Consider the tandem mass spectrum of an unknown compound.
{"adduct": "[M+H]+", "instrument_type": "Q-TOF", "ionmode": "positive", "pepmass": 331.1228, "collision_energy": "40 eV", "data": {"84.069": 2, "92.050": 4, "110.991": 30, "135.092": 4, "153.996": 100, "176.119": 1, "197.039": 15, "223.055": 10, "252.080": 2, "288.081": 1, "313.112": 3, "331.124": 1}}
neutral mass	330.1150
precursor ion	C16H19N4O2S+
fragments	223.055 C10H11N2O2S+, 153.996 C6H4NO2S+, 110.991 C5H3OS+
formula	C16H18N4O2S
rdbe	10
groups	amide, tertiary amine, pyridine, piperazine, thiophene
smiles	c1(C(=O)N2CCN(Cc3ccccn3)CC2)ccc(C(N)=O)s1
